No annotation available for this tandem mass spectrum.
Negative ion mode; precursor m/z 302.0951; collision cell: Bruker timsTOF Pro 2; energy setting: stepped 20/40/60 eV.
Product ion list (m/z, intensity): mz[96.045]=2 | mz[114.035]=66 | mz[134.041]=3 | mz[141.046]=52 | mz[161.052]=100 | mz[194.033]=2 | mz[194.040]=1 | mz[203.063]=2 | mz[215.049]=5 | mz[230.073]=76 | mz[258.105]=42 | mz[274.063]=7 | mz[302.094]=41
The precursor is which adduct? [M-H]-. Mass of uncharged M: 303.1019. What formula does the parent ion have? C15H13FN3O3-. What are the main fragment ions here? 258.105 C14H13FN3O-; 161.052 C9H6FN2-; 141.046 C9H5N2-. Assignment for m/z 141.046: C9H5N2-. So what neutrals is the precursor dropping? CO2 (carbon dioxide) to 258.105. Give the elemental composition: C15H14FN3O3. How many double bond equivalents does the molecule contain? 10. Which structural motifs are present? carboxylic acid, amide, benzene ring, pyrazole, aryl fluoride. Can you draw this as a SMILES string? O=C(NC1(C(=O)O)CCC1)c1ccc(-n2cccn2)c(F)c1.
